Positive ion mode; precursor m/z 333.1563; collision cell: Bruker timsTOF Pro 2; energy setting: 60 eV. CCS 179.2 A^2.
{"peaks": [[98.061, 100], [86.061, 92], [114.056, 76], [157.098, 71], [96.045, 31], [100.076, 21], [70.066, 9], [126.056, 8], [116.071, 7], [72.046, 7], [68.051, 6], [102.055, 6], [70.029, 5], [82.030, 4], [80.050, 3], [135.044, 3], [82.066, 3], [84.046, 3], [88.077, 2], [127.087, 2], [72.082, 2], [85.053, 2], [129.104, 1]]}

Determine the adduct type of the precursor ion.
[M+H]+
What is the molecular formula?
C16H20N4O4
Name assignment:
4-{[5-(2-methoxyphenyl)-1,3,4-oxadiazol-2-yl]methyl}-N-methylmorpholine-2-carboxamide
Suggested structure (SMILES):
CNC(=O)C1CN(Cc2nnc(-c3ccccc3OC)o2)CCO1
